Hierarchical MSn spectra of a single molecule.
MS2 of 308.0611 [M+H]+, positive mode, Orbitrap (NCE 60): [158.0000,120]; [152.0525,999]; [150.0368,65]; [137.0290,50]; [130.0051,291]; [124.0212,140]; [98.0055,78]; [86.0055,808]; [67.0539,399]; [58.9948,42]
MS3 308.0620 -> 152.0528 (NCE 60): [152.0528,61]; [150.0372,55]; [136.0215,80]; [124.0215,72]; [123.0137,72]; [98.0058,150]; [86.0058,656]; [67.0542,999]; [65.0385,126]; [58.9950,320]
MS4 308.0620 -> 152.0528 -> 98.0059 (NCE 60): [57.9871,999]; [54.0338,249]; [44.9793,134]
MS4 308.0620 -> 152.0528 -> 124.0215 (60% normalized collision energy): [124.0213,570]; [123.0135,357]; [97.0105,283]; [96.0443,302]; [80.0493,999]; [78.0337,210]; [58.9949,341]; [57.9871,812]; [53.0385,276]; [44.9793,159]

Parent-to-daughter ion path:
C14H15ClN3OS+ -(C6H5ClN2O)-> C8H10NS+ -(C4H6)-> C4H4NS+
C14H15ClN3OS+ -(C6H5ClN2O)-> C8H10NS+ -(C2H4)-> C6H6NS+
FORMULA: C14H14ClN3OS
SMILES: C(=O)(NC1(c2nccs2)CCCC1)c1ncccc1Cl
